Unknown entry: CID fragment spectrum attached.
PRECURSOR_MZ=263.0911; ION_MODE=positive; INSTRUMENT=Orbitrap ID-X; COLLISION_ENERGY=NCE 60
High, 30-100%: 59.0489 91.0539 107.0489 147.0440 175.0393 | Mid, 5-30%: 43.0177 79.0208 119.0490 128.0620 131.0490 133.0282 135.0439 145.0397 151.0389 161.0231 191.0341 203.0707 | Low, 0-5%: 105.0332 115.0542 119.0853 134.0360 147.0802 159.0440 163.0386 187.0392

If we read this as [M+H]+, the neutral should be 263.0911 - 1.0073 = 262.0838 Da.
There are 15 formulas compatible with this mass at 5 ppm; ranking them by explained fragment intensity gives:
C14H14O5 -1.1 ppm, 98%
C8H15N4O4P +2.8 ppm, 95%
C7H11FN6O4 +4.7 ppm, 73%
C9H15ClN4O3 +2.1 ppm, 66%
Candidate C14H14O5 preferred (-1.1 ppm, RDBE 8); candidates such as C8H15N4O4P achieve the same coverage only with more heteroatom kinds.
Diagnostic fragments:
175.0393 C10H7O3+, loss of C4H8O2
147.0440 C9H7O2+, loss of C5H8O3
91.0539 C7H7+, loss of C7H8O5; benzyl/tropylium
59.0489 C3H7O+, loss of C11H8O4
43.0177 C2H3O+, loss of C12H12O4
Interpreted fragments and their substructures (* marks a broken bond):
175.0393 *c1ccc2ccc(=O)oc2c1C(*)O
147.0440 *c1ccc2ccc(=O)oc2c1*
59.0489 *OC(*)(C)C
Everything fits Khellactone, C14H14O5, SMILES CC1(C)Oc2ccc3ccc(=O)oc3c2C(O)C1O.
What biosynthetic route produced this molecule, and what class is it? Shikimates and Phenylpropanoids; Coumarins; Pyranocoumarins
Literature-reported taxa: Peucedanum japonicum, Ammi visnaga, Seseli osseum and 3 more
